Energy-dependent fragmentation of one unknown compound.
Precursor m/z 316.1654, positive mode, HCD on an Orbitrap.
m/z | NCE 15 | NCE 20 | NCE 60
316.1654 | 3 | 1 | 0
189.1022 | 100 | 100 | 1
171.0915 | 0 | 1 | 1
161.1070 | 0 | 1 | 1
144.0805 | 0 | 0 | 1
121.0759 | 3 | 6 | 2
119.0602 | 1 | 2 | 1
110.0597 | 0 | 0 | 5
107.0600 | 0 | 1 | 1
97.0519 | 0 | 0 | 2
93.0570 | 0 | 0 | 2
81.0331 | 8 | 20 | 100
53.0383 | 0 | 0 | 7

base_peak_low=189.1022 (C11H13N2O+); base_peak_high=81.0331 (C5H5O+)
ADDUCT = [M+H]+
FRAGMENTS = 189.1022 C11H13N2O+; 81.0331 C5H5O+
FORMULA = C17H21N3O3
SMILES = O=C(NC1CCOCC1)N(Cc1ccccn1)Cc1ccco1
